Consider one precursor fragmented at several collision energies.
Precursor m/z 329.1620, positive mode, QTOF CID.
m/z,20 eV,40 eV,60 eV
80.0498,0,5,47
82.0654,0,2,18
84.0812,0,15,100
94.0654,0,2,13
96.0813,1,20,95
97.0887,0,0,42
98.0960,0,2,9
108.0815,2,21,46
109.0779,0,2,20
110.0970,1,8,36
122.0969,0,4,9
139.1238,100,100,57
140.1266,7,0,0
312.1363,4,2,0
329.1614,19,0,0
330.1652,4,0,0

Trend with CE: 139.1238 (C8H15N2+) dominant early, 84.0812 (C5H10N+) dominant late.
adduct: [M+H]+
fragments: 139.1238 C8H15N2+; 110.0970 C7H12N+; 109.0779 C6H9N2+; 108.0815 C7H10N+; 97.0887 C6H11N+; 96.0813 C6H10N+; 94.0654 C6H8N+; 84.0812 C5H10N+
formula: C17H20N4O3
smiles: c1cc2c(cc1-c1noc(CN3CCCC34CCNC4)n1)OCO2
name: 1-{[3-(1,3-dioxaindan-5-yl)-1,2,4-oxadiazol-5-yl]methyl}-1,7-diazaspiro[4.4]nonane
